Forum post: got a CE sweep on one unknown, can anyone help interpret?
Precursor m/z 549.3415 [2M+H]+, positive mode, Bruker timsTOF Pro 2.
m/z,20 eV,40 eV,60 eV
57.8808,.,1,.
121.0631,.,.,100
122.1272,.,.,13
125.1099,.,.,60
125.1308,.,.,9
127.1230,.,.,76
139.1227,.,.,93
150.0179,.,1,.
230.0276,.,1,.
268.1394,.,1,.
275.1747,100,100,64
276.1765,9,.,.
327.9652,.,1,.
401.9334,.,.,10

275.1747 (C16H23N2O2+) is most intense at low collision energy but is overtaken by 121.0631 (C8H9O+) at high collision energy.
Question: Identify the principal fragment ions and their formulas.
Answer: 275.1747 C16H23N2O2+; 139.1227 C8H15N2+; 127.1230 C7H15N2+; 121.0631 C8H9O+
Question: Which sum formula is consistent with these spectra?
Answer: C16H22N2O2
Question: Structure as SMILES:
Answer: Cc1cccc(OCC(=O)N2CCN3CCCC3C2)c1
